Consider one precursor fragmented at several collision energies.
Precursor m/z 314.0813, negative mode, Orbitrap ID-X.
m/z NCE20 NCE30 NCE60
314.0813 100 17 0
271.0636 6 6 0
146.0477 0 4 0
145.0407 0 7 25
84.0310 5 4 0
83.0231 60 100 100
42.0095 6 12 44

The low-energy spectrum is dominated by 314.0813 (C15H13ClN5O-), the high-energy spectrum by 83.0231 (CHN5-).
Determine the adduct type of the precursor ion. [M-H]-
Key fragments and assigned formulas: 83.0231 CHN5-
Top-ranked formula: C15H14ClN5O
Structure, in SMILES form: Clc1ccc(COc2ccc(CNc3nn[nH]n3)cc2)cc1
